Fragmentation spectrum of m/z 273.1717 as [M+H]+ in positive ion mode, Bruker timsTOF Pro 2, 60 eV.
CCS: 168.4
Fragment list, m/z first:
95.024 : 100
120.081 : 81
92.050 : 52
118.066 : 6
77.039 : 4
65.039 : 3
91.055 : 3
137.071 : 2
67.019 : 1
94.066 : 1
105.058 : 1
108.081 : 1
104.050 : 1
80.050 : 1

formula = C15H20N4O
smiles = Cc1cccnc1CCNC(=O)c1ccn(C(C)C)n1
